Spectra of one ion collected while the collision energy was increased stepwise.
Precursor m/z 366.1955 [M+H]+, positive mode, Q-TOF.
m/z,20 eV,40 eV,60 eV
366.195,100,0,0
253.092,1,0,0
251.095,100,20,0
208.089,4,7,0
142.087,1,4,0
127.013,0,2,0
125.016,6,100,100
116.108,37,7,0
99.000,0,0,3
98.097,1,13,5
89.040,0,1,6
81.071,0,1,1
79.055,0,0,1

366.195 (C19H29ClN3O2+) dominates at low energy and 125.016 (C7H6Cl+) at high energy.
What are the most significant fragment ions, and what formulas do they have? 251.095 C13H16ClN2O+, 125.016 C7H6Cl+, 116.108 C6H14NO+, 98.097 C6H12N+. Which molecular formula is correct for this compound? C19H28ClN3O2. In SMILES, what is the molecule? CC(O)C1CCN(C(=O)NC2CCN(Cc3ccc(Cl)cc3)CC2)C1.
